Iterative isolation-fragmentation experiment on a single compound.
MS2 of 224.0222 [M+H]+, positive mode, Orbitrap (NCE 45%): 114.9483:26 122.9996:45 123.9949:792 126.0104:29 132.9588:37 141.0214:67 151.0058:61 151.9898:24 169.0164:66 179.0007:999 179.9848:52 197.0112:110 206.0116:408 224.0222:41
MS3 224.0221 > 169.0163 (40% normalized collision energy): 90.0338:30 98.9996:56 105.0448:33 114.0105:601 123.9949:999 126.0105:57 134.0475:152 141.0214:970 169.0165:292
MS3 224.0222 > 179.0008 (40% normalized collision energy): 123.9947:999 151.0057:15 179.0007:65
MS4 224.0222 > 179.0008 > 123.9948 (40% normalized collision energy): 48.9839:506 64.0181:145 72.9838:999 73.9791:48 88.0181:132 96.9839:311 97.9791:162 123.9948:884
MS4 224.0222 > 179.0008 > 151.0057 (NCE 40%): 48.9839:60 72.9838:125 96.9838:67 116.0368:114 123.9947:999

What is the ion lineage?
C9H7ClN3O2+ -(C2HNO)-> C7H6ClN2O+
C9H7ClN3O2+ -(CH3NO)-> C8H4ClN2O+ -(C2HNO)-> C6H3ClN+
C9H7ClN3O2+ -(CH3NO)-> C8H4ClN2O+ -(CO)-> C7H4ClN2+
Formula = C9H6ClN3O2
Smiles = O=C(O)c1cc(Cl)ccc1-n1cncn1
Name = 5-CHLORO-2-(1H-1,2,4-TRIAZOL-1-YL)BENZOIC ACID
